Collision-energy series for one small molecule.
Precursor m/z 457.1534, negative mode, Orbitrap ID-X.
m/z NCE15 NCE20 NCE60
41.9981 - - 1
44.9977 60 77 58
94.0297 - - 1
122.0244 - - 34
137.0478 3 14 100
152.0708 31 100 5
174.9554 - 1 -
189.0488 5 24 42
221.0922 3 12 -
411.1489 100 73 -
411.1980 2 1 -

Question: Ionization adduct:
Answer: [M+HCOO]-
Question: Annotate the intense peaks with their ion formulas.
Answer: 411.1489 C21H23N4O3S-, 221.0922 C11H13N2O3-, 189.0488 C10H9N2S-
Question: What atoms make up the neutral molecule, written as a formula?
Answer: C21H24N4O3S
Question: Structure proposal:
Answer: n1c(-c2ccsc2)cc(C2CC2)n1CCNC(=O)Nc1cccc(OC)c1OC
